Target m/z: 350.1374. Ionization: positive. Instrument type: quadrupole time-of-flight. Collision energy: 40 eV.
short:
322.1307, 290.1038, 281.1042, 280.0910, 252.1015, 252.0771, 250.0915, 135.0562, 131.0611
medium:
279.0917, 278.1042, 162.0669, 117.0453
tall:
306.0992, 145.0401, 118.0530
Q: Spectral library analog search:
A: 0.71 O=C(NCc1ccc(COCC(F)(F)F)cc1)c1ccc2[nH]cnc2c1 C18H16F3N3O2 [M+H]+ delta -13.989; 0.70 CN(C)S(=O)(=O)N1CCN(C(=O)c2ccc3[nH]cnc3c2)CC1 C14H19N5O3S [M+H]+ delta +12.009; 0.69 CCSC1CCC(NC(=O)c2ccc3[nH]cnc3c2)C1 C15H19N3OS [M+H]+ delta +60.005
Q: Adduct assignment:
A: [M+H]+
Q: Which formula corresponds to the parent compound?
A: C17H15N7O2
Q: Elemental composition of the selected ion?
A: C17H16N7O2+
Q: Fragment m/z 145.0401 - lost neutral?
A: C9H11N5O
Q: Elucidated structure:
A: COc1ccc(NC(=O)c2ccc3nccn3c2)cc1-n1nnnc1C
